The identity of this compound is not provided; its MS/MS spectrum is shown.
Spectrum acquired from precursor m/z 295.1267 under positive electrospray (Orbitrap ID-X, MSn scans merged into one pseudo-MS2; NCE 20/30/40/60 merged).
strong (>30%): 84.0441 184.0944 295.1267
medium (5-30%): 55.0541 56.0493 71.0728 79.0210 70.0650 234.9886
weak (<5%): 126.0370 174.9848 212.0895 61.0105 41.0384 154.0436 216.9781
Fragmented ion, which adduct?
[M+H]+
Monoisotopic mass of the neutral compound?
294.1191
Precursor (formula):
C12H18F3N2O3+
Annotate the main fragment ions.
184.0944 C7H13F3NO+; 84.0441 C4H6NO+; 55.0541 C4H7+
How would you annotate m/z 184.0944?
C7H13F3NO+
The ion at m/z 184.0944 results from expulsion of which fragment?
C5H5NO2
Are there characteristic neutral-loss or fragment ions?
70.0650 = pyrrolinium (proline/pyrrolidine immonium)
Formula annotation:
C12H17F3N2O3
Ring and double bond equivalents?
4
Detected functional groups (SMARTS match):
amide, lactam, morpholine, trifluoromethyl
Structure, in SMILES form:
O=C1CCC(C(=O)N2CC(C(F)(F)F)OC(C)(C)C2)N1
